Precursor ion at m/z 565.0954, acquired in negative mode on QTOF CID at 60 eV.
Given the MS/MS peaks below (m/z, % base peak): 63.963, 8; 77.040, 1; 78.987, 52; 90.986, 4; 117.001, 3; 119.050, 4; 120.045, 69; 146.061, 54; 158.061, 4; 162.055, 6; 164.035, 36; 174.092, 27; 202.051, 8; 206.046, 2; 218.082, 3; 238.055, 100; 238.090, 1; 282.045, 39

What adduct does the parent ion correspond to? [2M-H]-. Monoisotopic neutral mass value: 283.0514. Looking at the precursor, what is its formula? C24H25N2O10S2-. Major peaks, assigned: 238.055 C11H12NO3S-, 146.061 C9H8NO-, 120.045 C7H6NO-. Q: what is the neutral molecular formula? C12H13NO5S. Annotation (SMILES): O=C(O)c1cccc(C(=O)NC2CCS(=O)(=O)C2)c1.
